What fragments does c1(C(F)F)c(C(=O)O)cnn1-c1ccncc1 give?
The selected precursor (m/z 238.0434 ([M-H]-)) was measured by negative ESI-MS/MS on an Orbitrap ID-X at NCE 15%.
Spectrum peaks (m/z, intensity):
```text
(94.0294,56)
(117.0266,69)
(147.0359,5)
(154.0405,4)
(174.0466,73)
(194.0528,100)
(238.0427,22)
```
